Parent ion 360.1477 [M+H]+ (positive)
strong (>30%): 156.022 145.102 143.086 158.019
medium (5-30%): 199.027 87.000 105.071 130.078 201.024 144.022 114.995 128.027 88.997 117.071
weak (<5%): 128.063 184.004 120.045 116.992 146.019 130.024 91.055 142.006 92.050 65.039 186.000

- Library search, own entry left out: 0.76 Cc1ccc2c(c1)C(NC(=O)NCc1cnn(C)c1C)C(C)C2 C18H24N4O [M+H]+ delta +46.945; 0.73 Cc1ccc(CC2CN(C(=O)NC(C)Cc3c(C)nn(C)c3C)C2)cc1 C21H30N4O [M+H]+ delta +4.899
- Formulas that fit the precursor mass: C19H22ClN3O2 (+1.0 ppm), C17H18FN5O3 (+2.9 ppm), C9H19F6N5O3 (+3.4 ppm), C10H23F2N7OS2 (+8.5 ppm), C15H17F4N5O (+9.7 ppm); 68 CHNOPSFCl formulas within 10 ppm
- what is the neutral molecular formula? C19H22ClN3O2
- Which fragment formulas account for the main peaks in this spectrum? 156.022 C7H7ClNO+; 145.102 C11H13+; 143.086 C11H11+
- Proposed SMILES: COc1ncc(CNC(=O)N2CC(Cc3cccc(C)c3)C2)cc1Cl
- MS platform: Bruker timsTOF Pro 2
- Energy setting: 40 eV
- CCS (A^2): 187.2
